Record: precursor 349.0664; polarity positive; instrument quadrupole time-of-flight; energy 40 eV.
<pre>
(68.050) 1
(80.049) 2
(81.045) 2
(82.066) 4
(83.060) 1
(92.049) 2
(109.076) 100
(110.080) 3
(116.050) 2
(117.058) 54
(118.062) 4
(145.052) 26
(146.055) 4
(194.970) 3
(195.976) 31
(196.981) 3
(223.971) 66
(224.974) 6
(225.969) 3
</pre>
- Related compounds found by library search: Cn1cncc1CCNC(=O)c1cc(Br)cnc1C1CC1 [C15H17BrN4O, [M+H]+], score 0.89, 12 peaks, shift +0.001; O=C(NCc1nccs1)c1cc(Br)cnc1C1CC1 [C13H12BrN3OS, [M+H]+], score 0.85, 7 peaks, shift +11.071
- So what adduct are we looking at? [M+H]+
- Neutral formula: C15H17BrN4O
- Structure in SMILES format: c1(C2CC2)ncc(Br)cc1C(=O)NCCc1cnn(C)c1
